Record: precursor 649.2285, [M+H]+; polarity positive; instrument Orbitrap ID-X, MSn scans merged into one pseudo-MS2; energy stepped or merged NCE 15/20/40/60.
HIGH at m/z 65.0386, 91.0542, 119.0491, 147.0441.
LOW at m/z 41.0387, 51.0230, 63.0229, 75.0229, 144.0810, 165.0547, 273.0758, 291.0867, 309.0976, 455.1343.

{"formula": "C35H36O12", "fragments": "147.0441 C9H7O2+, 119.0491 C8H7O+, 91.0542 C7H7+", "diagnostic_ions": "147.0441 = coumaroyl acylium, 91.0542 = benzyl/tropylium", "name": "feroxin B", "smiles": "CC1CC(OC2OC(COC(=O)C=Cc3ccc(O)cc3)C(OC(=O)C=Cc3ccc(O)cc3)C(O)C2O)Cc2cc(O)cc(O)c21"}
